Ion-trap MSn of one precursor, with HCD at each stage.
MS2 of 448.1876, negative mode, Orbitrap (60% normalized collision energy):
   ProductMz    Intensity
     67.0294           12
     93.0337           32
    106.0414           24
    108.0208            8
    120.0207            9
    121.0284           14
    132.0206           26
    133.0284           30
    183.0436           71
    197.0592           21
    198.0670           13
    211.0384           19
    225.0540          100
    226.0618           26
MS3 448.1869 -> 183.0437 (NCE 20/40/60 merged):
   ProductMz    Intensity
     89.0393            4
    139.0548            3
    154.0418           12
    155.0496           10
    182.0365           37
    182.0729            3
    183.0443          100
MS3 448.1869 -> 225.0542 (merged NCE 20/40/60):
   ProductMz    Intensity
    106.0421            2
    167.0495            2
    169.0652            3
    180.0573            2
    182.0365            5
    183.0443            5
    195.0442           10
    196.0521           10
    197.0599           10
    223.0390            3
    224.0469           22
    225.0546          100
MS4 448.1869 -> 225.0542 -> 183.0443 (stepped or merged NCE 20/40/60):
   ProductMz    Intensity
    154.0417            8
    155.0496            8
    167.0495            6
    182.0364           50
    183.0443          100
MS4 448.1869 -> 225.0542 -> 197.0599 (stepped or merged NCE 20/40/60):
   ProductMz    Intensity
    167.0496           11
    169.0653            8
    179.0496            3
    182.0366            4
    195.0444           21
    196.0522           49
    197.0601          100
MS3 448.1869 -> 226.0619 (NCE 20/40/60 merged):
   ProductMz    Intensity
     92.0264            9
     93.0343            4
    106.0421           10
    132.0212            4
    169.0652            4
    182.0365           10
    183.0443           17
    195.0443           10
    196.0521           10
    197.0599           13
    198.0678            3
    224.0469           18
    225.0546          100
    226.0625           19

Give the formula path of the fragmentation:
C25H26N3O5- -(C15H21O4)-> C10H5N3O-
Question: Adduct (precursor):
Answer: [M-H]-
Question: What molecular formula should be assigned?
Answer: C25H27N3O5
Question: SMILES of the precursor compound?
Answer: CCCOc1ccc(C(O)=C2C(=O)C(=O)N(CCCn3ccnc3)C2c2ccc(C)o2)cc1
